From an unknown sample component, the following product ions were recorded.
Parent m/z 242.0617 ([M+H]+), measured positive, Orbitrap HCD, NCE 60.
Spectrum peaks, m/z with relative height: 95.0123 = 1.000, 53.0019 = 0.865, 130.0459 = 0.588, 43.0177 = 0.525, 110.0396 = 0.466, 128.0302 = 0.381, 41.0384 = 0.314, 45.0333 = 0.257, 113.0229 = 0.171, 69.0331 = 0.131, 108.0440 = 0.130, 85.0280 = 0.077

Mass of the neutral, [M+H]+ basis: 242.0617 - 1.0073 = 241.0544 Da
Exam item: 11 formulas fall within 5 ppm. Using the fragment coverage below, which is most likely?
C6H10ClF2N5O +1.0 ppm, 55%
C5H10F2N5O2P +1.7 ppm, 97%
C14H8FNO2 +2.1 ppm, 77%
C11H9F2NO3 -2.6 ppm, 100%
C7H16NO4PS +2.7 ppm, 48%
Peak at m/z 113.0229: consistent with C5H5O3+ from C11H9F2NO3, impossible for C5H10F2N5O2P.
In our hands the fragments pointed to C11H9F2NO3: -2.6 ppm, RDBE 7.
Working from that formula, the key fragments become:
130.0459 C6H6F2N+, loss of C5H4O3
128.0302 C6H4F2N+, loss of C5H6O3
113.0229 C5H5O3+, loss of C6H5F2N
110.0396 C6H5FN+, loss of C5H5FO3
95.0123 C5H3O2+, loss of C6H7F2NO
53.0019 C3HO+, loss of C8H9F2NO2
45.0333 C2H5O+, loss of C9H5F2NO2
43.0177 C2H3O+, loss of C9H7F2NO2
41.0384 C3H5+, loss of C8H5F2NO3
These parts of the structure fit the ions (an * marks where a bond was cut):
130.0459 *Nc1c(F)cccc1F
128.0302 *Nc1c(F)cccc1F
113.0229 *C(=O)C1(C(=O)O)CC1
95.0123 *C(=O)C1(C(*)=O)CC1
Annotation: O=C(O)C1(C(=O)Nc2c(F)cccc2F)CC1, C11H9F2NO3
